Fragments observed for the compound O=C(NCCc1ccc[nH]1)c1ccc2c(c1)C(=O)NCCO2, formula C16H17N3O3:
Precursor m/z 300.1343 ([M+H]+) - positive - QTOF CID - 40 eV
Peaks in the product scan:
67.053 = 2 / 77.038 = 4 / 78.034 = 2 / 93.057 = 4 / 94.066 = 100 / 147.008 = 56 / 162.056 = 10 / 164.070 = 4 / 190.051 = 68 / 191.048 = 2 /
207.078 = 6
